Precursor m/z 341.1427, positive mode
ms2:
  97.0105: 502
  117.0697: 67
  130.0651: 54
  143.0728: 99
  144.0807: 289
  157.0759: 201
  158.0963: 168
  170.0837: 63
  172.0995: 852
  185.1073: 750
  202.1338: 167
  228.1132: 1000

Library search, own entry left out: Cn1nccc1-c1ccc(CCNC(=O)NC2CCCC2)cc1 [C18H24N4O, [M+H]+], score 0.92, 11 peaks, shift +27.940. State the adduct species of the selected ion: [M+H]+. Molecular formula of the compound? C18H20N4OS. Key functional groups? urea, benzene ring, thiophene, pyrazole. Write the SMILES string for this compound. Cn1nccc1-c1ccc(CCNC(=O)NCc2cccs2)cc1. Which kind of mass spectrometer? Orbitrap ID-X. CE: 60% (normalized).
